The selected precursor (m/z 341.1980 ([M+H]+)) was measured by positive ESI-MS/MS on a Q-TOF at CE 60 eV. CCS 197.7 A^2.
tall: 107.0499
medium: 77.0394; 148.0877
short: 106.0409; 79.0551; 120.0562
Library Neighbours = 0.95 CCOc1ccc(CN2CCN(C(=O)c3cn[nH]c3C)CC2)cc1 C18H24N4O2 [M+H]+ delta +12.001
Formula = C19H24N4O2
Fragments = 148.0877 C8H10N3+, 107.0499 C7H7O+, 77.0394 C6H5+
Diagnostic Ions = 107.0499 = hydroxybenzyl; 77.0394 = phenyl
Rdbe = 10
Smiles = C(=O)(NCc1ccc(OC(C)C)cc1)c1ccnc(N2CCCC2)n1
